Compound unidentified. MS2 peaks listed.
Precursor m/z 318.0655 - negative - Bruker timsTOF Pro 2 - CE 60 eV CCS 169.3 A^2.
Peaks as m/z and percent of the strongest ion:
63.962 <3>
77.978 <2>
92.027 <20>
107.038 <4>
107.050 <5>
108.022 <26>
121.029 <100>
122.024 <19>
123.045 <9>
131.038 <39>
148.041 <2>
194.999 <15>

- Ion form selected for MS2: [M-H]-
- What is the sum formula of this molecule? C12H17NO7S
- SMILES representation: COCC(NS(=O)(=O)c1ccc(OC)cc1OC)C(=O)O
- What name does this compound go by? 2-(2,4-dimethoxybenzenesulfonamido)-3-methoxypropanoic acid
